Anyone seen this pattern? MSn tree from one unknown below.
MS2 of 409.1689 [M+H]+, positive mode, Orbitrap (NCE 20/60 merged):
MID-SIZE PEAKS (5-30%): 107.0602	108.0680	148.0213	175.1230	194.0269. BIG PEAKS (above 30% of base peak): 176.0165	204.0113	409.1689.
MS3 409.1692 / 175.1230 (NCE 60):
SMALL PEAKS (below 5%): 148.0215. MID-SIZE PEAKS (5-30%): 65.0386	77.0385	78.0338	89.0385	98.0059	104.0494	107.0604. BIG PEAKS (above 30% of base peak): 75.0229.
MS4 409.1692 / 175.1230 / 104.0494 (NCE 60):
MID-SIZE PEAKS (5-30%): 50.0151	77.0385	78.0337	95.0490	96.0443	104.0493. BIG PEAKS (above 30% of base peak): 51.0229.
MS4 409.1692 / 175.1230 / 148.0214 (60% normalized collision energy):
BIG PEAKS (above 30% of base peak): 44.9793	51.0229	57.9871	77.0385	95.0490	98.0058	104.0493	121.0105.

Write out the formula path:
C22H25N4O2S+, minus C11H10N2O2S gives C11H15N2+, minus C4H9N gives C7H6N+
Q: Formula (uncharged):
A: C22H24N4O2S
Q: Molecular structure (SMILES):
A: CN(CC1CCN(c2ccncc2)CC1)C(=O)c1cccc(Oc2nccs2)c1
